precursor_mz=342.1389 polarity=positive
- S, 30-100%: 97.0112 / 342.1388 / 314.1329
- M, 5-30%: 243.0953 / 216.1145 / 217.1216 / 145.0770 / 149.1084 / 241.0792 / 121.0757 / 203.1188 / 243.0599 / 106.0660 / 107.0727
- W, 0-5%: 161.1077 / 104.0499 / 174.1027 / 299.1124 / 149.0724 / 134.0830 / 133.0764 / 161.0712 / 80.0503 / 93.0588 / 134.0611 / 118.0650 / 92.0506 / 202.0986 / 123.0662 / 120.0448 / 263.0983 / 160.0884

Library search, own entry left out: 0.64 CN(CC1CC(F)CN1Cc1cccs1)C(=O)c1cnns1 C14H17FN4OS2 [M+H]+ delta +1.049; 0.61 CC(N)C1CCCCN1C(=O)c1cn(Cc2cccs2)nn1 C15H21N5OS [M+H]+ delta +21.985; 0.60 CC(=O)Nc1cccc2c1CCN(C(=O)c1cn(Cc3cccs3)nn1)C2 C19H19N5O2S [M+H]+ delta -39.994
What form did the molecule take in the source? [M+H]+
What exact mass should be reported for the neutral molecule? 341.1310
Elemental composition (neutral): C17H19N5OS
Identify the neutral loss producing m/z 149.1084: C8H7N3OS
Compound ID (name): N-ethyl-N-[1-(pyridin-4-yl)ethyl]-1-[(thiophen-2-yl)methyl]-1H-1,2,3-triazole-4-carboxamide
Structure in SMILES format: CCN(C(=O)c1cn(Cc2cccs2)nn1)C(C)c1ccncc1
Instrument: Bruker timsTOF Pro 2
Which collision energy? stepped 20/40/60 eV
Collision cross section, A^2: 275.0
